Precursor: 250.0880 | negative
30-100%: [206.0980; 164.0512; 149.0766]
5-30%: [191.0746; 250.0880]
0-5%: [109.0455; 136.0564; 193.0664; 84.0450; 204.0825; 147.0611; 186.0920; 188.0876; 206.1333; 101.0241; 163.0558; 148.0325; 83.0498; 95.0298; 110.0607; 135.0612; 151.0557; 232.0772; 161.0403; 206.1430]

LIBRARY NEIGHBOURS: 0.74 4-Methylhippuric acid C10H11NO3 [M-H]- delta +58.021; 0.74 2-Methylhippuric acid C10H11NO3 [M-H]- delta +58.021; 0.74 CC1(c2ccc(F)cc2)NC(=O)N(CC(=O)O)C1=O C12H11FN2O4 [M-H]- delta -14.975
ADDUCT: [M-H]-
NEUTRAL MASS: 251.0958
CANDIDATE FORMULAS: C11H16F3NS (-1.1 ppm), C13H14FNO3 (-2.0 ppm), C16H13NO2 (+2.6 ppm), C6H11F2N7O2 (+4.2 ppm); 10 CHNOPSFCl formulas within 5 ppm
FORMULA: C13H14FNO3
FRAGMENTS: 206.0980 C12H13FNO-, 191.0746 C11H10FNO-, 164.0512 C9H7FNO-, 136.0564 C8H7FN-, 109.0455 C7H6F-
SMILES: Fc1ccc(CN(C)C(=O)C2(C(=O)O)CC2)cc1
INSTRUMENT: Orbitrap ID-X
COLLISION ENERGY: NCE 20%
